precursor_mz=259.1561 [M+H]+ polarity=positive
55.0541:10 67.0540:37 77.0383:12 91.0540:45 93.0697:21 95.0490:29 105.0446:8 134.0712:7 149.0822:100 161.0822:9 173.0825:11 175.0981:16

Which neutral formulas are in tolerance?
C11H19FN4O2 (-1.5 ppm), C6H20ClFN8 (+1.8 ppm), C14H18N4O (+3.0 ppm), C12H23N2O2P (-3.5 ppm), C14H26S2 (+4.8 ppm); 6 CHNOPSFCl formulas within 5 ppm
Which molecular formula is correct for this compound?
C14H18N4O
Precursor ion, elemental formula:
C14H19N4O+
Annotated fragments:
149.0822 C7H9N4+, 95.0490 C6H7O+, 93.0697 C7H9+, 91.0540 C7H7+, 67.0540 C5H7+
Proposed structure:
Cc1nnc(N2C3CCC2CC(O)C3)c(C#N)c1C
What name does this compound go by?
3-{3-hydroxy-8-azabicyclo[3.2.1]octan-8-yl}-5,6-dimethylpyridazine-4-carbonitrile
Instrument:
Orbitrap ID-X
Which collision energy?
NCE 60
